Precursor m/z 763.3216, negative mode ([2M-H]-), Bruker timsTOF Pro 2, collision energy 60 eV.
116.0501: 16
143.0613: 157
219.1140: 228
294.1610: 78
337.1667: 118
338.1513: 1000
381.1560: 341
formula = C20H22N4O4
fragments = 338.1513 C19H20N3O3-; 337.1667 C19H21N4O2-; 294.1610 C18H20N3O-; 143.0613 C9H7N2-
smiles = C(N)(=O)c1cc(C(=O)N2C(C(=O)O)CC3CCCCC32)nn1-c1ccccc1
